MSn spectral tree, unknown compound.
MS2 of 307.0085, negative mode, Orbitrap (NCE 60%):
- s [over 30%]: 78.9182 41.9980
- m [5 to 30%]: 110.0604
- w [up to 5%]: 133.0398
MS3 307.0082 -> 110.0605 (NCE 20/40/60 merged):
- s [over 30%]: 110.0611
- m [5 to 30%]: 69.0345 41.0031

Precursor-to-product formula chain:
C13H12BrN2O2- -(C7H4BrNO)-> C6H8NO-
1. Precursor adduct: [M-H]-
2. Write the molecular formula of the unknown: C13H13BrN2O2
3. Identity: 2-bromo-N'-(3-oxo-1-cyclohexen-1-yl)benzohydrazide
4. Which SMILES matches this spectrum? O=C1C=C(NNC(=O)c2ccccc2Br)CCC1
